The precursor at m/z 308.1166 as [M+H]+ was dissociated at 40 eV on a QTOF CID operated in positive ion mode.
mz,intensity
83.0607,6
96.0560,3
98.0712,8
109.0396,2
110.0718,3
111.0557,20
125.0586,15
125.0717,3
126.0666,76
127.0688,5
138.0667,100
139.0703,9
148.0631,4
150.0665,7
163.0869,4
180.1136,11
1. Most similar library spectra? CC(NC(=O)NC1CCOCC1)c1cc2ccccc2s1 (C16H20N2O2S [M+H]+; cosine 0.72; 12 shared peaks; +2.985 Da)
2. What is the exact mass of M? 307.1088
3. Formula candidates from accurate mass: C10H15F2N5O4 (+0.4 ppm), C10H21ClF3N3S (-1.2 ppm), C15H18ClN3O2 (+1.9 ppm), C21H13N3 (-5.3 ppm); 42 CHNOPSFCl formulas within 10 ppm
4. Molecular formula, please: C15H18ClN3O2
5. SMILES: CCC(CNc1nccn(C)c1=O)Oc1ccccc1Cl
6. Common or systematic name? 3-{[2-(2-chlorophenoxy)butyl]amino}-1-methyl-1,2-dihydropyrazin-2-one
